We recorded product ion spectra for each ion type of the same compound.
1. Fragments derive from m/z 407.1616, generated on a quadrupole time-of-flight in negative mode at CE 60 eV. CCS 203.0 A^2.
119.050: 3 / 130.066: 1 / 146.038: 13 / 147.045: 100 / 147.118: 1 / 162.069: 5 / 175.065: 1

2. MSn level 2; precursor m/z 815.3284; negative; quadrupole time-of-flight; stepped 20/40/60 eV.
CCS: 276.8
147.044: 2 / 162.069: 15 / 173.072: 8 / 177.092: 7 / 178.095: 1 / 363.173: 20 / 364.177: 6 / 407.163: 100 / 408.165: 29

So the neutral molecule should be 408.1689 from 407.1616 as [M-H]-, 408.1678 from 815.3284 as [2M-H]-.
- Proposed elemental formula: C23H24N2O5
- Annotated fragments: from the [2M-H]- precursor, 407.163 C23H23N2O5-; 177.092 C11H13O2-; 173.072 C10H9N2O-
- Annotation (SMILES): COc1cc2c(cc1OC)C(CC(=O)O)N(C(=O)c1cn(C)c3ccccc13)CC2
